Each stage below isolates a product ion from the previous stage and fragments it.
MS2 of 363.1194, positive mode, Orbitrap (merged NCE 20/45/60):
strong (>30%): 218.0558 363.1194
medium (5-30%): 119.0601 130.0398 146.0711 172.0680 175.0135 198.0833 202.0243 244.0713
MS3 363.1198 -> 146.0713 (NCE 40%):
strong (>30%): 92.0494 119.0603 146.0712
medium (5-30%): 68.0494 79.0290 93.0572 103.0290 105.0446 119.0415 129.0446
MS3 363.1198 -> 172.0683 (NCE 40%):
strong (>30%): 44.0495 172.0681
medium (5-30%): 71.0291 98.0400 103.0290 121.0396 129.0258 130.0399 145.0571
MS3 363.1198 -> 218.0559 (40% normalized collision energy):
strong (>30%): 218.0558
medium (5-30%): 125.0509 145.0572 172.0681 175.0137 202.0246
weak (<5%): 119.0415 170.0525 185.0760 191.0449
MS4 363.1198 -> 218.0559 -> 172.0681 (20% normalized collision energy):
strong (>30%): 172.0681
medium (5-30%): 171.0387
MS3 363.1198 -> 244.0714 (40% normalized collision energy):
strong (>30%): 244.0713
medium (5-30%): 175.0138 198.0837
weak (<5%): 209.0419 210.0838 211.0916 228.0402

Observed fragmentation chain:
C16H17F2N6S+ -(C8H9F2N3S)-> C8H8N3+
C16H17F2N6S+ -(C9H9N3S)-> C7H8F2N3+
C16H17F2N6S+ -(C8H7N3)-> C8H10F2N3S+ -(CH2S)-> C7H8F2N3+
C16H17F2N6S+ -(C6H5N3)-> C10H12F2N3S+
Adduct	[M+H]+
Formula	C16H16F2N6S
Smiles	CSc1nc(C(F)F)cc(N2CCN(c3ccc(C#N)nc3)CC2)n1
